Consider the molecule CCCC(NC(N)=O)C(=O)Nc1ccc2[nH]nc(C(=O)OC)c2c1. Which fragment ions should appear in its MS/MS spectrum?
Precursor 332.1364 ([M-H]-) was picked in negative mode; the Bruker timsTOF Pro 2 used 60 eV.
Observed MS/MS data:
104.038 9, 131.025 12 [C7H3N2O-], 131.049 28,
140.026 28 [C8H2N3-], 189.055 100, 190.062 34 [C9H8N3O2-],
202.062 20 [C10H8N3O2-], 216.042 10 [C10H6N3O3-]
